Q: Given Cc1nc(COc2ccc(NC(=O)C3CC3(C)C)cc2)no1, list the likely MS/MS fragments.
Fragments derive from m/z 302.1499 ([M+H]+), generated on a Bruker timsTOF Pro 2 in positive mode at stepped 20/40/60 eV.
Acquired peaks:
strong (>30%): 97.065 [C6H9O+] 147.057 [C8H7N2O+] 164.083 [C8H10N3O+] 206.093 [C10H12N3O2+] 260.140 [C14H18N3O2+] 302.150 [C16H20N3O3+]
medium (5-30%): 92.050 [C6H6N+] 94.065 [C6H8N+] 95.061 109.053 [C6H7NO+] 119.061 122.061 [C7H8NO+] 123.056 134.072 204.077 [C10H10N3O2+] 230.130 [C13H16N3O+]
